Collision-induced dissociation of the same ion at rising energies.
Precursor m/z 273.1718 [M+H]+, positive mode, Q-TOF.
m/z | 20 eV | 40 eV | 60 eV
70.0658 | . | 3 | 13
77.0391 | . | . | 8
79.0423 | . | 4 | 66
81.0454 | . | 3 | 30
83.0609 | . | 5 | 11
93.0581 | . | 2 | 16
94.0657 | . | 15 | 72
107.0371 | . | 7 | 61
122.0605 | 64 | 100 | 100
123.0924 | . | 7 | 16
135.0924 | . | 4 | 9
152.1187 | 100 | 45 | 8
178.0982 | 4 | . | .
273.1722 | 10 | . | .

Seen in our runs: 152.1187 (C8H14N3+) tops the low-energy scan, 122.0605 (C7H8NO+) tops the high-energy scan.
Fragments	152.1187 C8H14N3+; 123.0924 C7H11N2+; 122.0605 C7H8NO+; 94.0657 C6H8N+; 93.0581 C6H7N+; 83.0609 C4H7N2+; 81.0454 C4H5N2+; 79.0423 C5H5N+
Formula	C15H20N4O
Smiles	CCc1[nH]ccc1C(=O)N1CCCC(c2ccn[nH]2)C1
